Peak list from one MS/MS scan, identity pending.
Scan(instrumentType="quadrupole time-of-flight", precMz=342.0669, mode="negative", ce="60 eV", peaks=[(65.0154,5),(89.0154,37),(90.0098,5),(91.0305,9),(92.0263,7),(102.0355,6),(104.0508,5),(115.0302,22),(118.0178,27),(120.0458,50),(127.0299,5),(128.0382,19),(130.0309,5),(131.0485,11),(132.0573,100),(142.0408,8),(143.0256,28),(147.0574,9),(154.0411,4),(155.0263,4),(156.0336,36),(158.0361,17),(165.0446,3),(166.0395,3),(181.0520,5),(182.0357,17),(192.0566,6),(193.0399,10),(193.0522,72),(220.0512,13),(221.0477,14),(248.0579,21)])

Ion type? [M-H]-. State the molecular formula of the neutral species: C15H13N5O3S. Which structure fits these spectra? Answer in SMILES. CCc1noc2ncc(S(=O)(=O)Nc3cccc4[nH]ncc34)cc12.
